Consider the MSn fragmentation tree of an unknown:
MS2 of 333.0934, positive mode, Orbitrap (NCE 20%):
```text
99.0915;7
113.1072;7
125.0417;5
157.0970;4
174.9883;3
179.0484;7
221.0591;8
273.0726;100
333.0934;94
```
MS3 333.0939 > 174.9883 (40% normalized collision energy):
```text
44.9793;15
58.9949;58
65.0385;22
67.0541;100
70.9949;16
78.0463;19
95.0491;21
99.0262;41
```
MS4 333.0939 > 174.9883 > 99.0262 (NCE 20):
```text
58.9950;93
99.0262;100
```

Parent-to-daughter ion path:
C13H21N2O4S2+ -(C7H14N2O2)-> C6H7O2S2+ -(CO2S)-> C5H7S+
Adduct	[M+H]+
Formula	C13H20N2O4S2
Smiles	Cc1cc(C)c(S(=O)(=O)N2CCN(CCC(=O)O)CC2)s1
